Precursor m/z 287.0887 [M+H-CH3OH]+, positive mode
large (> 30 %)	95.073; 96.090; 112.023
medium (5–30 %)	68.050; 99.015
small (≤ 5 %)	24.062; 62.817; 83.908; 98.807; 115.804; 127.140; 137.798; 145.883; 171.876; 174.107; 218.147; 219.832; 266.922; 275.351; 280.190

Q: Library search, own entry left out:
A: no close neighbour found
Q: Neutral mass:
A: 318.1072
Q: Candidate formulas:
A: C13H22N2O3S2 (+1.4 ppm), C7H20Cl2N8O2 (-3.1 ppm), C8H14F4N6O3 (+4.0 ppm); 63 CHNOPSFCl formulas within 10 ppm
Q: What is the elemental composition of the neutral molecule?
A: C13H22N2O3S2
Q: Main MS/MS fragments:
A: 112.023 C5H6NS+, 99.015 C4H5NS+, 95.073 C6H9N+, 68.050 C4H6N+
Q: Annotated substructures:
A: methoxy, sulfonamide, thiazole
Q: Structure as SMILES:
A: CCc1ncc(S(=O)(=O)N2CCCC(C)(OC)CC2)s1
Q: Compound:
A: 1-[(2-ethyl-1,3-thiazol-5-yl)sulfonyl]-4-methoxy-4-methylazepane
Q: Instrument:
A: Bruker timsTOF Pro 2
Q: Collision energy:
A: 60 eV
Q: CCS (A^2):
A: 159.2
